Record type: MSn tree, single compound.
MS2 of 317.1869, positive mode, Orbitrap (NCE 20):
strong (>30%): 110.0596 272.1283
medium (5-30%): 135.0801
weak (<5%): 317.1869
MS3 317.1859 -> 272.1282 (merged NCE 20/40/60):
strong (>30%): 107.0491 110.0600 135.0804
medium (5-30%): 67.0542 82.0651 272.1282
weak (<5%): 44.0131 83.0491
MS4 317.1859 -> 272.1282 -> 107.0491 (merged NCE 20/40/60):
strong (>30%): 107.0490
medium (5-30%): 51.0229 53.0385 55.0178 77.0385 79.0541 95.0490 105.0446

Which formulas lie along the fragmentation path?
C18H25N2O3+ -(C2H7N)-> C16H18NO3+ -(C9H11NO2)-> C7H7O+
1. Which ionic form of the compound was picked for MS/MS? [M+H]+
2. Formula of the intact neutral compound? C18H24N2O3
3. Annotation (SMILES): CCOc1ccc(CC(=O)NCC(c2ccco2)N(C)C)cc1
